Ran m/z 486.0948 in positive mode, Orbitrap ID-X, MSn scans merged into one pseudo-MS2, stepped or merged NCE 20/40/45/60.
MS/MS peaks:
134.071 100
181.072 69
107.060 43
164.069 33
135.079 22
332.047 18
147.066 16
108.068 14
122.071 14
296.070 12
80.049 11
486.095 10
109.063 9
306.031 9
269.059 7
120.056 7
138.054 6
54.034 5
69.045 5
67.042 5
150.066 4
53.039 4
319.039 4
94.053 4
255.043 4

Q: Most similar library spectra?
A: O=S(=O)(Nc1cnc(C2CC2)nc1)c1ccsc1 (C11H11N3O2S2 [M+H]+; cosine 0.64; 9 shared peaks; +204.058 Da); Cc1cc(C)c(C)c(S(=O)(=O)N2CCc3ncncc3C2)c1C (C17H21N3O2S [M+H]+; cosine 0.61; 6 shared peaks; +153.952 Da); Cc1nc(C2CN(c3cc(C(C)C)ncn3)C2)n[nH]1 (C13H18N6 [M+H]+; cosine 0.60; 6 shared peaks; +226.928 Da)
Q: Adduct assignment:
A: [M+H]+
Q: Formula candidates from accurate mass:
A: C20H17Cl2N9O2 (-1.4 ppm), C25H24ClNO3S2 (-2.2 ppm), C27H12FN7S (+3.4 ppm); 207 CHNOPSFCl formulas within 5 ppm
Q: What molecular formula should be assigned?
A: C20H17Cl2N9O2
Q: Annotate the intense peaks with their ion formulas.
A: 332.047 C15H12Cl2N5+, 181.072 C7H9N4O2+, 147.066 C7H7N4+, 135.079 C7H9N3+, 134.071 C7H8N3+, 122.071 C6H8N3+, 109.063 C5H7N3+, 107.060 C6H7N2+
Q: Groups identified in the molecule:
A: nitro, benzene ring, pyridine, imidazole, pyrimidine, aryl chloride
Q: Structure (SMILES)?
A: Nc1nc(NCCNc2ncc(-n3ccnc3)c(-c3ccc(Cl)cc3Cl)n2)ccc1[N+](=O)[O-]
